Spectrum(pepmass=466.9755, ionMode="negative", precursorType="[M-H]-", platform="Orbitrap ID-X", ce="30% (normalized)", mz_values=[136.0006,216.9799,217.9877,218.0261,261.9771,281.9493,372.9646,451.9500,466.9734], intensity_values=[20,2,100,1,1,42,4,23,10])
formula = C16H12ClF3N2O5S2
smiles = COc1cc(Cl)c(NS(=O)(=O)c2cc(-c3cc(C(F)(F)F)on3)cs2)c(OC)c1
name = N-(2-chloro-4,6-dimethoxyphenyl)-4-[5-(trifluoromethyl)-1,2-oxazol-3-yl]thiophene-2-sulfonamide
